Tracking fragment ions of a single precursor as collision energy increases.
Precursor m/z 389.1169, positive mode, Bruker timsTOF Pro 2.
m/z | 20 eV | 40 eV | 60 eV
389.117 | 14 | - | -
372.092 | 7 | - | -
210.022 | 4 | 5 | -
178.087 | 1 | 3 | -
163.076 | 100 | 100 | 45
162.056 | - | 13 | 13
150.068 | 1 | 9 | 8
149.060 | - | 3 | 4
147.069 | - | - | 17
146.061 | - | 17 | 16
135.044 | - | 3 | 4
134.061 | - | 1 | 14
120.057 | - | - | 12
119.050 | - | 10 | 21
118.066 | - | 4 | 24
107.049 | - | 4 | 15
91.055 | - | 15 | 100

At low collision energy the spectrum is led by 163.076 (C10H11O2+); at high energy, 91.055 (C7H7+) takes over.
Q: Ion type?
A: [M+H]+
Q: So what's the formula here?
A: C19H20N2O5S
Q: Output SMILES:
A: O=C1CCc2cc(S(=O)(=O)NCCc3ccc4c(c3)OCCO4)ccc2N1
